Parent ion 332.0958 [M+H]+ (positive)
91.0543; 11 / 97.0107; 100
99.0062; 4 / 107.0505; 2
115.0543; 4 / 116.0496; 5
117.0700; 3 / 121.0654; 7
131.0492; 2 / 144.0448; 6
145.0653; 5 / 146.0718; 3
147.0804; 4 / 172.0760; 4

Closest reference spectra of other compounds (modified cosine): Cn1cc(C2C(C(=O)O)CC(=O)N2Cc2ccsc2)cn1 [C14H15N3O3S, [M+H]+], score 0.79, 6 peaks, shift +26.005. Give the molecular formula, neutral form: C17H17NO4S. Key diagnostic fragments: 91.0543 = benzyl/tropylium. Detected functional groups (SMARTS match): carboxylic acid, lactam, methoxy, benzene ring, thiophene. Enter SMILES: c1cc(OC)ccc1C1C(C(=O)O)CC(=O)N1Cc1ccsc1. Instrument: Bruker timsTOF Pro 2. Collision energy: 60 eV. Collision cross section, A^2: 174.7.
